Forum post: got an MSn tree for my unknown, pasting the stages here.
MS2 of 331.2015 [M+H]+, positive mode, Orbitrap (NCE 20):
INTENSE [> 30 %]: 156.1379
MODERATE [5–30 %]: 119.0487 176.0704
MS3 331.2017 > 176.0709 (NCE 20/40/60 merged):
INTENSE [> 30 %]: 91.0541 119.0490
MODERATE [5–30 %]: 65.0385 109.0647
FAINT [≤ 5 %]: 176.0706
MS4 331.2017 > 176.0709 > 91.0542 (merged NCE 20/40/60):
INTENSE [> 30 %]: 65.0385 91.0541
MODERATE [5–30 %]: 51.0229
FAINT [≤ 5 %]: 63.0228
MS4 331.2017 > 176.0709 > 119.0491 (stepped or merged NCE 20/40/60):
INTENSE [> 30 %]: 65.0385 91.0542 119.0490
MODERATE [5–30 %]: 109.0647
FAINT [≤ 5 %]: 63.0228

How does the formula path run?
C19H27N2O3+ -(C9H17NO)-> C10H10NO2+ -(C3H3NO2)-> C7H7+
C19H27N2O3+ -(C9H17NO)-> C10H10NO2+ -(C2H3NO)-> C8H7O+
1. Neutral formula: C19H26N2O3
2. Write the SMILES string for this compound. Cc1ccccc1C(=O)NCC(=O)N1CCC(C2CCOCC2)C1
